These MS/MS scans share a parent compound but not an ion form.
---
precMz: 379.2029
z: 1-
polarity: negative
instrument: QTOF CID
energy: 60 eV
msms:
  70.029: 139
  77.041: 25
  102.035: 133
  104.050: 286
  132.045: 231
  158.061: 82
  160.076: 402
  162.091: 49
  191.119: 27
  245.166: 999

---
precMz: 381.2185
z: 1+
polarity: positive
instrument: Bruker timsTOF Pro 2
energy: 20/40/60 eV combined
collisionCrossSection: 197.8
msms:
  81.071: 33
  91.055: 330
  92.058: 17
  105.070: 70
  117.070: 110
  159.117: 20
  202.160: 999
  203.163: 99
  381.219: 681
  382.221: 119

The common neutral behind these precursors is 380.2102 from 379.2029 as [M-H]-, 380.2112 from 381.2185 as [M+H]+.
{"formula": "C23H28N2O3", "fragments": "from the [M+H]+ precursor, 202.160 C14H20N+, 117.070 C9H9+, 105.070 C8H9+, 91.055 C7H7+, 81.071 C6H9+", "smiles": "CC(C(=O)NCc1ccc(C(=O)O)cc1)N1CCCC(C)(c2ccccc2)C1"}
